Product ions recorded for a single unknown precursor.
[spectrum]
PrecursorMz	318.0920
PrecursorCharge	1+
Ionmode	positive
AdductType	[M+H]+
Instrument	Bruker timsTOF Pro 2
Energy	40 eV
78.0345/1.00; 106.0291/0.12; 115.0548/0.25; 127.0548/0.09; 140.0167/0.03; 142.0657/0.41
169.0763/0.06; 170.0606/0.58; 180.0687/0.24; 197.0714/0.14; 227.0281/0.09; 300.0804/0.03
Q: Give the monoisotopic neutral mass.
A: 317.0834
Q: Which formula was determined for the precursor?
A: C15H16N3O3S+
Q: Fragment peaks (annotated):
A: 197.0714 C12H9N2O+; 106.0291 C6H4NO+; 78.0345 C5H4N+
Q: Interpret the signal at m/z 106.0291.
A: C6H4NO+
Q: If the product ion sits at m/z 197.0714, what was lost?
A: C3H7NO2S
Q: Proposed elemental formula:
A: C15H15N3O3S
Q: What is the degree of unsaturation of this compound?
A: 10
Q: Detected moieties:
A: amide; sulfonamide; benzene ring; pyridine
Q: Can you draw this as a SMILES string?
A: O=C(Nc1cccc(S(=O)(=O)NC2CC2)c1)c1ccccn1
